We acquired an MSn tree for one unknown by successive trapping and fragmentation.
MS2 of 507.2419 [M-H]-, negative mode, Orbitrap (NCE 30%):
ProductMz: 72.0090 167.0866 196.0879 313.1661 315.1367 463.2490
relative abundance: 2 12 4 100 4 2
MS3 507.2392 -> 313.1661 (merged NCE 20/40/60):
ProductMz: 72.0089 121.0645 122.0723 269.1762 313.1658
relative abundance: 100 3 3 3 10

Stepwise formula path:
C31H31N4O3- -(C14H10O)-> C17H21N4O2-
- Formula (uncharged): C31H32N4O3
- Can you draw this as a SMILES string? Cc1cc(Cn2cnc3c2CC(C(=O)O)N(C(=O)C(c2ccccc2)c2ccccc2)C3)ccc1N(C)C
